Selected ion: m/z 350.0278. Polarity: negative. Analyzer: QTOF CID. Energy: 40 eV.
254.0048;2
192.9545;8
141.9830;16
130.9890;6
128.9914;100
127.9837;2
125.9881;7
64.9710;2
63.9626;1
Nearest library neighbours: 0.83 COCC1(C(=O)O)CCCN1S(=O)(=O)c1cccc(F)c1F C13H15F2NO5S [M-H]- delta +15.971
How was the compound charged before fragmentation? [M-H]-
Which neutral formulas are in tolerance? C12H13ClF2N3O3P (-0.1 ppm), C13H15ClFNO5S (+2.1 ppm), C12H15FNO6PS (+2.6 ppm), C13H16Cl2FN3OS (-7.0 ppm); 116 CHNOPSFCl formulas within 10 ppm
What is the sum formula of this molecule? C13H15ClFNO5S
What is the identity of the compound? 1-(3-chloro-2-fluorobenzenesulfonyl)-2-(methoxymethyl)pyrrolidine-2-carboxylic acid
Best-matching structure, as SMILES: O=C(O)C1(COC)CCCN1S(=O)(=O)c1cccc(Cl)c1F
